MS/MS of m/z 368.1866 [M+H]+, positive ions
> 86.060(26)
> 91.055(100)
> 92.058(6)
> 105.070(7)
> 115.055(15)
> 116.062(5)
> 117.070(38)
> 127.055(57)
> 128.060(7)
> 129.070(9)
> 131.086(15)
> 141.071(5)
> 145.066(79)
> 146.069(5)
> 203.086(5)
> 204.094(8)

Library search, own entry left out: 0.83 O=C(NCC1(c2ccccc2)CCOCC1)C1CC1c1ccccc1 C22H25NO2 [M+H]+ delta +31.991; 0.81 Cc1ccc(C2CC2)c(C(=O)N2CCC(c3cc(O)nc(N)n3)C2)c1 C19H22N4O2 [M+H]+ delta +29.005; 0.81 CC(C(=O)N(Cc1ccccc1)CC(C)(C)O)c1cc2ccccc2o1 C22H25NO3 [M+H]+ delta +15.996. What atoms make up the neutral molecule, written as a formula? C22H25NO4. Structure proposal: O=C(O)C1COCCN1C(=O)CC(Cc1ccccc1)Cc1ccccc1. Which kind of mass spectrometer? Bruker timsTOF Pro 2. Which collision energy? 60 eV. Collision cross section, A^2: 181.9.
